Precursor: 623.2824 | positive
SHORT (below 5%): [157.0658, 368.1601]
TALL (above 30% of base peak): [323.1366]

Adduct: [2M+Na]+
Formula: C17H20N2O3
Precursor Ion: C34H40N4NaO6+
Fragments: 323.1366 C17H20N2NaO3+
Smiles: O=C(NCC1(O)CCC1)NC(c1ccccc1)c1ccco1
Instrument: Bruker timsTOF Pro 2
Collision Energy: stepped 20/40/60 eV
Ccs: 250.9
